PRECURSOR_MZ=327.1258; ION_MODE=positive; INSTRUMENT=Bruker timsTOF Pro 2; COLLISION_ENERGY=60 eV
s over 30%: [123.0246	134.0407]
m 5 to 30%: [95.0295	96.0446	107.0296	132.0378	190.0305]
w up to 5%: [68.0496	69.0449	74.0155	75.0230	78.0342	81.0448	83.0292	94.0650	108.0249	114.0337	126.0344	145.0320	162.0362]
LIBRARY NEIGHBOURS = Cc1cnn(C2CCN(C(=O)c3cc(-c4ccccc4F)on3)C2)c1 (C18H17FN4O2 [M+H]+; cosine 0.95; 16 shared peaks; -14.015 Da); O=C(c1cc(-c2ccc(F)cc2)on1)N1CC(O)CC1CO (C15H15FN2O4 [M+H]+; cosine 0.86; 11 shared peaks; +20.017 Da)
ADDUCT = [M+H]+
CANDIDATE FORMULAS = C17H15FN4O2 (+1.9 ppm), C13H20F2O7 (+2.5 ppm), C16H20ClFN2O2 (-3.7 ppm), C14H16F6N2 (-9.9 ppm); 55 CHNOPSFCl formulas within 10 ppm
FORMULA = C17H15FN4O2
FRAGMENTS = 190.0305 C10H5FNO2+; 134.0407 C8H5FN+; 96.0446 C5H6NO+; 95.0295 C6H4F+; 68.0496 C4H6N+
GROUPS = amide, benzene ring, pyrrolidine, pyrazole, aryl fluoride
SMILES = O=C(c1cc(-c2ccccc2F)on1)N1CCC(n2cccn2)C1
